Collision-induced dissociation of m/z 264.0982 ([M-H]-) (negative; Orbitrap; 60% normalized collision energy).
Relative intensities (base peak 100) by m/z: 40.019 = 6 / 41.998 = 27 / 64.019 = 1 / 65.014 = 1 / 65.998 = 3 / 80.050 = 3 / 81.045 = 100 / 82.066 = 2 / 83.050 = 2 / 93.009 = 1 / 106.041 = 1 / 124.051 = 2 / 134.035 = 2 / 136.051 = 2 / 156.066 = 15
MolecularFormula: C12H15N3O4
Structure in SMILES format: Cc1[nH]ncc1C(=O)N1CC2COCC2(C(=O)O)C1
